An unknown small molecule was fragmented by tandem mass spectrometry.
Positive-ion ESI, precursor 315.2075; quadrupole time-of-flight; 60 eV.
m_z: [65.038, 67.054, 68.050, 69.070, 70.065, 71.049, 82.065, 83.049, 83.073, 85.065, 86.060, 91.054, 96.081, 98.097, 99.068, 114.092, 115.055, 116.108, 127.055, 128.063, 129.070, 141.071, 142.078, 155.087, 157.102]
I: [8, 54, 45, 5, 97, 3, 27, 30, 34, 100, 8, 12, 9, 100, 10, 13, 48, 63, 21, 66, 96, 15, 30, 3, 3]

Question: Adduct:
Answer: [M+H]+
Question: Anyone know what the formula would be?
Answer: C19H26N2O2
Question: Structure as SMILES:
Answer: CN(CC1CCCO1)C(=O)NCC1CC12CCc1ccccc12
